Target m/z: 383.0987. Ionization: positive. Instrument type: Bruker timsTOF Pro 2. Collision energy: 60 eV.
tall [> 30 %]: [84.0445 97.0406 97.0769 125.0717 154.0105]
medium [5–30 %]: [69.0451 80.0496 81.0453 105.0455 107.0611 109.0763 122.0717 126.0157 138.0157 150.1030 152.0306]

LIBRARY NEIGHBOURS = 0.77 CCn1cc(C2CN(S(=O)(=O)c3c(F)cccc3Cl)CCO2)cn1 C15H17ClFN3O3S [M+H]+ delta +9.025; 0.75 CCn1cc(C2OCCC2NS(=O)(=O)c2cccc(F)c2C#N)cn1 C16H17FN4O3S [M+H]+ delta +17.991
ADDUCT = [M+H]+
NEUTRAL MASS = 382.0911
FORMULA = C16H16F2N4O3S
SMILES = c1c(C2OCCC2NS(=O)(=O)c2c(F)cc(C#N)cc2F)cnn1CC
